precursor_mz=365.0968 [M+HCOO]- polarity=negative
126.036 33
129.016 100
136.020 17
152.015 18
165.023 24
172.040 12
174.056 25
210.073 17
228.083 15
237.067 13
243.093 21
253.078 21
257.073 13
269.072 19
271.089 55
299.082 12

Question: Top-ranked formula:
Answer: C16H14F2N2O3
Question: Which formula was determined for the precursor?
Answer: C17H15F2N2O5-
Question: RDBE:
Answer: 10
Question: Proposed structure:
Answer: NC(=O)c1cccc(CNC(=O)COc2ccc(F)cc2F)c1
Question: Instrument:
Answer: Bruker timsTOF Pro 2
Question: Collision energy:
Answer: 40 eV
Question: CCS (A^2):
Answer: 177.2
